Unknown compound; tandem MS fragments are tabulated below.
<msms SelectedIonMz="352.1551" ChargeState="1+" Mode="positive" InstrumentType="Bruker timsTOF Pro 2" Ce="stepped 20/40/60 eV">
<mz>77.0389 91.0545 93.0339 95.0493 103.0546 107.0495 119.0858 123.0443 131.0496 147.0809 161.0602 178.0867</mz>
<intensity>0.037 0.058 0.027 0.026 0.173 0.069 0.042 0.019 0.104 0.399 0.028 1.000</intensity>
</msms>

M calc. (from [M+H]+): 352.1551 - 1.0073 = 351.1478 Da
Candidate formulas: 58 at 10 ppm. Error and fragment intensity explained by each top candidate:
C14H21N7O2S +0.2 ppm, 100%
C18H22FNO5 -1.1 ppm, 100%
C21H21NO4 +2.2 ppm, 100%
C16H22ClN5O2 +4.6 ppm, 100%
Tie-break: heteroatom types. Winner C21H21NO4 (+2.2 ppm, RDBE 12); runner-up C14H21N7O2S needs more element kinds.
Here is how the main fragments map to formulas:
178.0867 C10H12NO2+, loss of C11H10O2
147.0809 C10H11O+, loss of C11H11NO3
131.0496 C9H7O+, loss of C12H15NO3
119.0858 C9H11+, loss of C12H11NO4
107.0495 C7H7O+, loss of C14H15NO3
103.0546 C8H7+, loss of C13H15NO4
91.0545 C7H7+, loss of C14H15NO4; benzyl/tropylium
Verdict: O=C(NC1(c2ccc3c(c2)OCO3)CC1)C1CCCc2c(O)cccc21 (formula C21H21NO4).
Stereochemistry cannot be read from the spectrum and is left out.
